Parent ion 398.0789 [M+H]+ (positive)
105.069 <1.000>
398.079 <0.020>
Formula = C20H16FN3OS2
Precursor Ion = C20H17FN3OS2+
Fragments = 105.069 C8H9+
Rdbe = 14
Smiles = Cc1ccc(CSc2nc3cc(-c4ccc(F)cc4)sc3c(=O)n2N)cc1
Instrument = Orbitrap ID-X
Collision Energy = NCE 20
